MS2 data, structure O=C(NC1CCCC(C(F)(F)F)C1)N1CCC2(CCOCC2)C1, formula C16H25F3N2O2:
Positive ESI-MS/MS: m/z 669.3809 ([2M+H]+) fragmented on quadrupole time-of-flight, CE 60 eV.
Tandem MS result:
Product m/z	138.0917	142.1234	168.1021	335.1946
height	3	27	18	100
assignment	C8H12NO+	C8H16NO+	C9H14NO2+	C16H26F3N2O2+
Ion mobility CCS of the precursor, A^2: 256.5
